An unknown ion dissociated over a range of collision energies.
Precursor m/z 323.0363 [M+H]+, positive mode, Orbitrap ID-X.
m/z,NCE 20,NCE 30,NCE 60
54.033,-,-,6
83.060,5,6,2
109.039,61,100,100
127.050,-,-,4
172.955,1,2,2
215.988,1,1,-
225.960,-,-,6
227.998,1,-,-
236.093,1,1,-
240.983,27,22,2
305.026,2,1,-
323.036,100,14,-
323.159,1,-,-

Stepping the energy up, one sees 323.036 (C13H12ClN4O2S+) lose its lead to 109.039 (C5H5N2O+).
Major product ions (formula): 240.983 C9H6ClN2O2S+, 109.039 C5H5N2O+
Formula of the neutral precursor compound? C13H11ClN4O2S
SMILES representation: COc1ccc(Cl)c2sc(NC(=O)c3ccnn3C)nc12
